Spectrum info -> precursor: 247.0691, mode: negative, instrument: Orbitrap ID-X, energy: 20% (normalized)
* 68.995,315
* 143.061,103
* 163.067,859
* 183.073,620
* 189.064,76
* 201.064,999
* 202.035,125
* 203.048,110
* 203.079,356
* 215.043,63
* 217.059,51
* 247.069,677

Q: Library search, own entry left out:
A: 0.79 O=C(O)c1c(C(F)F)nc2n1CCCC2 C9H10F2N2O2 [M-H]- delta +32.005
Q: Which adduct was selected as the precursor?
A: [M-H]-
Q: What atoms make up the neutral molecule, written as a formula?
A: C10H11F3N2O2
Q: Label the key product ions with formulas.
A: 203.079 C9H10F3N2-; 201.064 C9H8F3N2-; 183.073 C9H9F2N2-; 163.067 C9H8FN2-; 68.995 CF3-
Q: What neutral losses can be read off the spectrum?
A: CO2 (carbon dioxide) to 203.079, CH2O2 (formic acid (or H2O + CO)) to 201.064
Q: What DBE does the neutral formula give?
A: 5
Q: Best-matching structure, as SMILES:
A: O=C(O)Cn1nc(C(F)(F)F)c2c1CCCC2
